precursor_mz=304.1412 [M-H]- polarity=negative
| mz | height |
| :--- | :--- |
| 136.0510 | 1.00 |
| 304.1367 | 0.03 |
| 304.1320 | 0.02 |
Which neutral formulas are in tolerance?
C14H27NO2S2 (+0.5 ppm), C11H23ClF3N3O (+1.0 ppm), C14H19N5O3 (-1.0 ppm), C14H22ClF2N3 (+4.7 ppm); 11 CHNOPSFCl formulas within 5 ppm
Suggest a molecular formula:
C14H19N5O3
Note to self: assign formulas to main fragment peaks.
136.0510 C6H6N3O-
Structure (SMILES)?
CCC(=O)N1CCC(NC(=O)Nc2ccc(C(N)=O)nc2)C1
MS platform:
Orbitrap ID-X
Which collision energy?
20% (normalized)
